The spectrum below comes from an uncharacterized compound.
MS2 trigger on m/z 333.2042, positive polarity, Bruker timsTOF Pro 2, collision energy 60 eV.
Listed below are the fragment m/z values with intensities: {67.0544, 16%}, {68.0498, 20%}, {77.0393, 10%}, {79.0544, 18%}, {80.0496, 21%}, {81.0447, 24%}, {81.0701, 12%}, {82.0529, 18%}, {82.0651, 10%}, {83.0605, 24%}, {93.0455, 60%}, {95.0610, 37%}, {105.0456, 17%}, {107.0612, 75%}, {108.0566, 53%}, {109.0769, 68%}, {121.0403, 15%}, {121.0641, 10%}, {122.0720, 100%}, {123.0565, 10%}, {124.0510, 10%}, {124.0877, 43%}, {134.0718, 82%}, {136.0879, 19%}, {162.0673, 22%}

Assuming [M+H]+, what neutral mass results? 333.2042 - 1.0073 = 332.1969 Da.
With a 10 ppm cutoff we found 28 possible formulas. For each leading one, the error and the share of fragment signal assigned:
C16H24N6O2 +2.6 ppm, 100%
C11H22F2N10 -8.3 ppm, 99%
C14H23F3N6 +9.9 ppm, 99%
Formula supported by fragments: C16H24N6O2, +2.6 ppm, RDBE 8.
Interpretation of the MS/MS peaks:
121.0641 C8H9O+, loss of C8H16N6O
83.0605 C4H7N2+, loss of C12H18N4O2
82.0529 C4H6N2+, loss of C12H19N4O2
81.0701 C6H9+, loss of C10H16N6O2
81.0447 C4H5N2+, loss of C12H20N4O2
80.0496 C5H6N+, loss of C11H19N5O2
79.0544 C6H7+, loss of C10H18N6O2
68.0498 C4H6N+, loss of C12H19N5O2
67.0544 C5H7+, loss of C11H18N6O2
Assigned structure CC1(CCCO)CCCN1C(=O)c1nnn(-c2ccn(C)n2)c1C; molecular formula C16H24N6O2.
